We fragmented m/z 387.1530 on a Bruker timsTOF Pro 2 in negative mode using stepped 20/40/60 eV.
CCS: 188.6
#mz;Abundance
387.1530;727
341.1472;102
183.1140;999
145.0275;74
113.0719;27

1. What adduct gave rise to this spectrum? [M+HCOO]-
2. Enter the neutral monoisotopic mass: 342.1555
3. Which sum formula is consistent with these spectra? C17H21F3N2O2
4. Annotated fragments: 341.1472 C17H20F3N2O2-; 183.1140 C9H15N2O2-; 145.0275 C7H4F3-
5. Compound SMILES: O=C(NCCc1cc(F)c(F)c(F)c1)NC1CCOC(C2CC2)C1
